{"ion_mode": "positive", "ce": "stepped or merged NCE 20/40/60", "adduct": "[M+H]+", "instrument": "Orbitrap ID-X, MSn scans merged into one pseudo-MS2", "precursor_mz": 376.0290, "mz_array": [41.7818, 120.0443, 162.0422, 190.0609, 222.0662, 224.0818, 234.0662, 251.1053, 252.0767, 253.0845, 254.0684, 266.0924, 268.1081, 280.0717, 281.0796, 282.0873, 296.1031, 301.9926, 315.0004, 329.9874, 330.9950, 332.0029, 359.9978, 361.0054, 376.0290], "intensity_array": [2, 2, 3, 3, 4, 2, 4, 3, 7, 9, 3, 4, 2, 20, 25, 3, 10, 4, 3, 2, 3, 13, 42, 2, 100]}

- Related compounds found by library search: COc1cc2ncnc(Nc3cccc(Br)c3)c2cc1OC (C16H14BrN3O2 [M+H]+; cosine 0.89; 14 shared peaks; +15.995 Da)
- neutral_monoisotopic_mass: 375.0219
- Proposed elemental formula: C16H14BrN3O3
- Fragmentation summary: 359.9978 C15H11BrN3O3+; 332.0029 C14H11BrN3O2+; 296.1031 C16H14N3O3+; 281.0796 C15H11N3O3+; 280.0717 C15H10N3O3+
- What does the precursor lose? BrH (hydrogen bromide) to 296.1031
- Ontology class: Diazanaphthalenes / Benzodiazines
- Which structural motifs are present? phenol; methoxy; aniline nitrogen; benzene ring; pyrimidine; aryl bromide
- Canonical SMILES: Oc1ccc(Nc2ncnc3cc(OC)c(OC)cc23)cc1Br
- What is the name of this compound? WHI-P154
